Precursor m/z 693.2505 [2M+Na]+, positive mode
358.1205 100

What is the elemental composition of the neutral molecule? C16H21N3O3S. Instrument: Bruker timsTOF Pro 2. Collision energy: 20/40/60 eV combined. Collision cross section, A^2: 247.1.
